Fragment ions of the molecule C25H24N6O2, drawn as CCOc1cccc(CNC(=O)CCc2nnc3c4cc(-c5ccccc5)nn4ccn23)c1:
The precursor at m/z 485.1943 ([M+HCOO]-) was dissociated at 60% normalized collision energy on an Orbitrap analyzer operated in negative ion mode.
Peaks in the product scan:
mz_array <- c(44.9977, 65.0139, 120.0449, 168.0559, 182.0712, 192.0558, 204.1020, 207.0667, 208.0744, 209.0826, 212.0569, 223.0853, 234.0775, 236.0930, 260.0926, 262.1087, 264.0882, 287.0802, 288.0882, 290.1040)
intensity_array <- c(100, 4, 3, 18, 2, 6, 16, 3, 3, 5, 3, 4, 59, 6, 10, 7, 10, 4, 32, 4)
assignment <- c(NA, NA, "C7H6NO-", NA, NA, NA, NA, NA, NA, NA, "C10H6N5O-", NA, NA, NA, NA, NA, NA, NA, "C16H10N5O-", "C16H12N5O-")
